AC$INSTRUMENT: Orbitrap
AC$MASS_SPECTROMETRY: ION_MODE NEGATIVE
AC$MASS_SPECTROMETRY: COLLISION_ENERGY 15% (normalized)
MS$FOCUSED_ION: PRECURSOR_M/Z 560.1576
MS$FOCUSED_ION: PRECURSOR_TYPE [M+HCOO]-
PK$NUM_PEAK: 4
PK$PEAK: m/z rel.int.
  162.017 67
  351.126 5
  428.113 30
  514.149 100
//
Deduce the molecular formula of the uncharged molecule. C27H25ClF3N3O2. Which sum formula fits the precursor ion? C28H26ClF3N3O4-. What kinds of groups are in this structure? amide, nitrile, benzene ring, pyridine, trifluoromethyl, aryl chloride. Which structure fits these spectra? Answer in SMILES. C(c1ccc(Cl)cc1)C(c1cccc(C#N)c1)C(C)NC(=O)C(C)(C)Oc1ccc(C(F)(F)F)cn1.
